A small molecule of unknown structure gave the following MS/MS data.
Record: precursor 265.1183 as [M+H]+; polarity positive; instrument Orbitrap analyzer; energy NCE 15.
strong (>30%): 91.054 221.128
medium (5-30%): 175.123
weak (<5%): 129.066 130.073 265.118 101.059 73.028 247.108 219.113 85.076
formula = C13H16N2O4
smiles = O=C(O)C1CCCN(C(=O)OCc2ccccc2)N1
